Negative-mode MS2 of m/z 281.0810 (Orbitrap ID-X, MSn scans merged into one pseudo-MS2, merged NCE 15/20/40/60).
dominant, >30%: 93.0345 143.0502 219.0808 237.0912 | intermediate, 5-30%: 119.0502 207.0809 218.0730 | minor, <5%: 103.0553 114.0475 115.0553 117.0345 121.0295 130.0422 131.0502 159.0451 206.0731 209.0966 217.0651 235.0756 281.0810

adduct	[M-H]-
neutral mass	282.0892
candidate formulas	C12H23ClOS2 (+1.4 ppm), C17H14O4 (-3.3 ppm), C8H16FN4O4P (-3.7 ppm); 22 CHNOPSFCl formulas within 5 ppm
formula	C17H14O4
